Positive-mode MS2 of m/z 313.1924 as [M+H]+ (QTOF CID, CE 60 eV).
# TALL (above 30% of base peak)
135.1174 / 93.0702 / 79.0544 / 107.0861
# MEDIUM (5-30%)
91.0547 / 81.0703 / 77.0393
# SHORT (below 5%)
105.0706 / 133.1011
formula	C19H24N2O2
smiles	Cc1cc(C(=O)N(CCC#N)C23CC4CC(CC(C4)C2)C3)co1
